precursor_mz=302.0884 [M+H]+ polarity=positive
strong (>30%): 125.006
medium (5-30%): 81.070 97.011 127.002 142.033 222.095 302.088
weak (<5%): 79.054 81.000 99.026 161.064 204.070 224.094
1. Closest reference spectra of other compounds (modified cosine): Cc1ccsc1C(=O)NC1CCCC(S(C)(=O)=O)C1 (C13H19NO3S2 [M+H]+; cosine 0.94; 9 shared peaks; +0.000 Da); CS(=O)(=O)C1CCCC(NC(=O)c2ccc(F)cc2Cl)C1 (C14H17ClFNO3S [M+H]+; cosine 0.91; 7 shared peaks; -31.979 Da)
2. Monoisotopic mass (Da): 301.0806
3. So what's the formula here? C13H19NO3S2
4. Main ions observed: 222.095 C12H16NOS+, 142.033 C6H8NOS+, 125.006 C6H5OS+
5. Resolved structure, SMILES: Cc1ccc(C(=O)NC2CCCC(S(C)(=O)=O)C2)s1
6. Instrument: Bruker timsTOF Pro 2
7. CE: stepped 20/40/60 eV
8. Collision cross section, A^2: 165.1
